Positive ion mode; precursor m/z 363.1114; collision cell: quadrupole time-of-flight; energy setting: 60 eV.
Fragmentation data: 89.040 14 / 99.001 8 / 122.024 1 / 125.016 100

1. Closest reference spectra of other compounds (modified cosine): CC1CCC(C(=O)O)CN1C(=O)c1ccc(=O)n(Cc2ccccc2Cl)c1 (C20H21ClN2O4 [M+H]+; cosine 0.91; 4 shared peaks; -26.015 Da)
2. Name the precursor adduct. [M+H]+
3. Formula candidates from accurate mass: C18H19ClN2O4 (+2.2 ppm), C13H25ClF2N2OS2 (-6.5 ppm), C10H16FN8O4P (+6.9 ppm); 115 CHNOPSFCl formulas within 10 ppm
4. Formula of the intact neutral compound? C18H19ClN2O4
5. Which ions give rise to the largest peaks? 125.016 C7H6Cl+, 89.040 C7H5+
6. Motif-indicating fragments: 125.016 = chlorobenzyl
7. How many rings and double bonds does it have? 10
8. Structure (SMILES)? c1ccc(Cl)c(Cn2cc(C(=O)NC(C(=O)O)C(C)C)ccc2=O)c1
